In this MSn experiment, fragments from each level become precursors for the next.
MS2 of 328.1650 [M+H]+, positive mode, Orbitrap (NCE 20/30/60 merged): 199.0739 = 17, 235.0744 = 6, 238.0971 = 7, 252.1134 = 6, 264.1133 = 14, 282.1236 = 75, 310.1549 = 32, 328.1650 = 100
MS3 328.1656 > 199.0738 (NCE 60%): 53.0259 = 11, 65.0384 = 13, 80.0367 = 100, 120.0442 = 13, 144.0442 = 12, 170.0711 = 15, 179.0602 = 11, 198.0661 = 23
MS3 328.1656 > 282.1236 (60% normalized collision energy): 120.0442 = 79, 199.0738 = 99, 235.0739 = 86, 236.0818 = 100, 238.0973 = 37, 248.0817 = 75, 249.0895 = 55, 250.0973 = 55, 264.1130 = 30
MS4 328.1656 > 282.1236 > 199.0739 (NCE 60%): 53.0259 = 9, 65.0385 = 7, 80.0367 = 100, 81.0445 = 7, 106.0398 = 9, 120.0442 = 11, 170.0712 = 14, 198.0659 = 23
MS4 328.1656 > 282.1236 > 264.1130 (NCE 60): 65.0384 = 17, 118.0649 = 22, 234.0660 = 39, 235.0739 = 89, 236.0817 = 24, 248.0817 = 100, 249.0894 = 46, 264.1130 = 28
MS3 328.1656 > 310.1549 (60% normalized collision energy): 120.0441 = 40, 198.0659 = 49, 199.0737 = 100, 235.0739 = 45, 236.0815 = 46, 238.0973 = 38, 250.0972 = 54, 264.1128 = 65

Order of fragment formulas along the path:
C18H22N3O3+ -(C7H13O2)-> C11H9N3O+
C18H22N3O3+ -(C2H6O)-> C16H16N3O2+ -(C5H7O)-> C11H9N3O+
C18H22N3O3+ -(C2H6O)-> C16H16N3O2+ -(H2O)-> C16H14N3O+
C18H22N3O3+ -(H2O)-> C18H20N3O2+
1. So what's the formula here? C18H21N3O3
2. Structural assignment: CCOc1ccccc1NC(=O)c1cc(C2CCOCC2)ncn1
3. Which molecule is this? N-(2-Ethoxyphenyl)-6-(oxan-4-yl)pyrimidine-4-carboxamide
